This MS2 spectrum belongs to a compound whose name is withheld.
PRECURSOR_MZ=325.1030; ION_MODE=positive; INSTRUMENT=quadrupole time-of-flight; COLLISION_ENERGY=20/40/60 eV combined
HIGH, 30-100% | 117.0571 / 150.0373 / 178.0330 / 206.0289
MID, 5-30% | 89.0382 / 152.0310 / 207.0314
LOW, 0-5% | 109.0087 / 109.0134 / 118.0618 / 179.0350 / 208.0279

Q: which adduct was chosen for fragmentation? [M+H]+. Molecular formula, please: C15H17FN2O3S. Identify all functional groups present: amide; lactam; alcohol; thioether; benzene ring; pyrrolidine. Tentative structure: O=C1CSc2ccccc2N1CC(=O)N1CC(F)CC1CO.
